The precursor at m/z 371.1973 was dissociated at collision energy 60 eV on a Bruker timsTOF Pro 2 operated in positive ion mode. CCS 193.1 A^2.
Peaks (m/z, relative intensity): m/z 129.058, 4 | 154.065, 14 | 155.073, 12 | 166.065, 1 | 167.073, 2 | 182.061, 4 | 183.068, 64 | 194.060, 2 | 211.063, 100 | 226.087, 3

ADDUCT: [M+H]+
FORMULA: C21H26N2O4
GROUPS: amide; alcohol; methoxy; aniline nitrogen; benzene ring
SMILES: COc1ccccc1Nc1ccccc1C(=O)NCC1(CCO)CCOC1
NAME: N-{[3-(2-hydroxyethyl)oxolan-3-yl]methyl}-2-[(2-methoxyphenyl)amino]benzamide
